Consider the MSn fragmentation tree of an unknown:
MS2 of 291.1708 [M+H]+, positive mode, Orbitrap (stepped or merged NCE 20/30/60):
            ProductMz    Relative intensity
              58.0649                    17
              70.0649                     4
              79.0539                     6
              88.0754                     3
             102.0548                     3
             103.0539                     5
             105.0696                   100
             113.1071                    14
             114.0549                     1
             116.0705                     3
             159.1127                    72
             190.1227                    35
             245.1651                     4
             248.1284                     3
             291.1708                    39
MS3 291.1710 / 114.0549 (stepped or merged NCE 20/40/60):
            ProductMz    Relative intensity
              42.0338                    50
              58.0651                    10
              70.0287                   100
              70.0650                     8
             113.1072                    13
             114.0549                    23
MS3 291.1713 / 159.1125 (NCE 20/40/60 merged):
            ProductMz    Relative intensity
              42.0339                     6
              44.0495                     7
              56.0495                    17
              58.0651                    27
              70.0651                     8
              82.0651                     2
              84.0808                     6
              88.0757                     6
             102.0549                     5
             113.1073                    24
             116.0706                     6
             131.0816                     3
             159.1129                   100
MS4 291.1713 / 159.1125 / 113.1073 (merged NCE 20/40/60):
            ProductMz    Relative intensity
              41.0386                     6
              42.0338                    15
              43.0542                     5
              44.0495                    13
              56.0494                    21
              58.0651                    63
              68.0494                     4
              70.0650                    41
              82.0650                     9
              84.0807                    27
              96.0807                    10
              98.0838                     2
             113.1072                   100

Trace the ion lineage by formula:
C16H23N2O3+, minus C11H15NO gives C5H8NO2+
C16H23N2O3+, minus C9H8O gives C7H15N2O2+, minus CH2O2 gives C6H13N2+
formula: C16H22N2O3
smiles: CC(C(=O)N1CCCN(CC(=O)O)CC1)c1ccccc1
